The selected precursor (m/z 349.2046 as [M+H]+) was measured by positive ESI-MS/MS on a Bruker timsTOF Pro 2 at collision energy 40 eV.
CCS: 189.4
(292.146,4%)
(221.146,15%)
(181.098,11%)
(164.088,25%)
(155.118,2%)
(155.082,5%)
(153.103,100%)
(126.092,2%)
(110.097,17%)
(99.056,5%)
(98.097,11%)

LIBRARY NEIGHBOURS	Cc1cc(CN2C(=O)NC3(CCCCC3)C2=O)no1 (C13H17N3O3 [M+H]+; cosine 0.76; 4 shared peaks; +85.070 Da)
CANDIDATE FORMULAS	C10H27ClF2N8O (+2.5 ppm), C18H28N4OS (-3.0 ppm), C18H25FN4O2 (+3.4 ppm), C13H28N6O3S (+8.5 ppm); 31 CHNOPSFCl formulas within 10 ppm
FORMULA	C18H25FN4O2
SMILES	CC(C(=O)NC(=O)NC1CC1)N1CCC(Nc2ccc(F)cc2)CC1
NAME	3-cyclopropyl-1-(2-{4-[(4-fluorophenyl)amino]piperidin-1-yl}propanoyl)urea
